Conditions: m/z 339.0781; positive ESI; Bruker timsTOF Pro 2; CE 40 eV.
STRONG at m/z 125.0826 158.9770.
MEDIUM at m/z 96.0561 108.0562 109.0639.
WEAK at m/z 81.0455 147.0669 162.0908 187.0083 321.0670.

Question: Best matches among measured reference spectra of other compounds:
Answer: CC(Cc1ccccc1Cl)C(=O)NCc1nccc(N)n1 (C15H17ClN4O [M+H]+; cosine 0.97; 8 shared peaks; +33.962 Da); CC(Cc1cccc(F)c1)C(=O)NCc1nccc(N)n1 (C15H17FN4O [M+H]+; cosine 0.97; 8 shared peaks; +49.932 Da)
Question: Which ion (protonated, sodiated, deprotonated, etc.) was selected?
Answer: [M+H]+
Question: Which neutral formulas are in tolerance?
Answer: C15H16Cl2N4O (+2.1 ppm), C15H18ClF3OS (-3.2 ppm), C11H8F2N8O3 (+6.2 ppm); 110 CHNOPSFCl formulas within 10 ppm
Question: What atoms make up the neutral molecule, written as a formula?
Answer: C15H16Cl2N4O
Question: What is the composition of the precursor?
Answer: C15H17Cl2N4O+
Question: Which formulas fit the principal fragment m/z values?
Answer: 158.9770 C7H5Cl2+; 125.0826 C5H9N4+; 96.0561 C4H6N3+
Question: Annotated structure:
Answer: CC(Cc1ccc(Cl)cc1Cl)C(=O)NCc1nccc(N)n1
